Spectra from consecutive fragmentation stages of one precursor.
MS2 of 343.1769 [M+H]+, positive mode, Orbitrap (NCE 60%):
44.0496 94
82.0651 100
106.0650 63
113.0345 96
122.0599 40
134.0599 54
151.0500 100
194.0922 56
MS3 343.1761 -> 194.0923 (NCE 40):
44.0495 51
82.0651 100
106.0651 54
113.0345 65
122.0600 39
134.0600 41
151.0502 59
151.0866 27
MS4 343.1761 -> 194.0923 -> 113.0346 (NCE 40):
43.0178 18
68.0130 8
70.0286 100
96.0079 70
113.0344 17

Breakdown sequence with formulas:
C18H23N4O3+ -(C9H11NO)-> C9H12N3O2+ -(C5H7N)-> C4H5N2O2+
Chemical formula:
C18H22N4O3
Tentative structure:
Cc1cc(C)cc(NC(=O)CN2CCC(c3cc(=O)[nH]c(=O)[nH]3)C2)c1
